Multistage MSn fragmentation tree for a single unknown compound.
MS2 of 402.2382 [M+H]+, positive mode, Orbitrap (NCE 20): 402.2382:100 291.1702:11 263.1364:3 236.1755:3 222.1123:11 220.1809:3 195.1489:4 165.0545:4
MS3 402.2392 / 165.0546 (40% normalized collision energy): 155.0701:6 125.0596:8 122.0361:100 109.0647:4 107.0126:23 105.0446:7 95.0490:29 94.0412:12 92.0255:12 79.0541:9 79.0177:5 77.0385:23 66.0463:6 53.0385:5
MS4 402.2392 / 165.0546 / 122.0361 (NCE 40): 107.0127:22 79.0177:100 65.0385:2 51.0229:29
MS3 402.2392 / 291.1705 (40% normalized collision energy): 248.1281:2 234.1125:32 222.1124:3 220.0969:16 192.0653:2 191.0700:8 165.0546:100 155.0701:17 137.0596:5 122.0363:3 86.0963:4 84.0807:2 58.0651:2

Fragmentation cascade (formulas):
C22H32N3O4+, minus C13H23N3O gives C9H9O3+, minus C2H3O gives C7H6O2+
C22H32N3O4+, minus C6H9NO gives C16H23N2O3+
{"formula": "C22H31N3O4", "smiles": "COc1cc(OC)cc(C(=O)N2CCCN(C3CCN(CC4CC4)C3=O)CC2)c1", "name": "1-(CYCLOPROPYLMETHYL)-3-[4-(3,5-DIMETHOXYBENZOYL)-1,4-DIAZEPAN-1-YL]PYRROLIDIN-2-ONE"}
